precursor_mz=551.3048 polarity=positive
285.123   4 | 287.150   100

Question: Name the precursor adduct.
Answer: [2M+Na]+
Question: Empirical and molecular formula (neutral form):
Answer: C13H20N4O2
Question: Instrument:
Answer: Bruker timsTOF Pro 2
Question: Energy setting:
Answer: 40 eV
Question: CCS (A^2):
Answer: 234.7
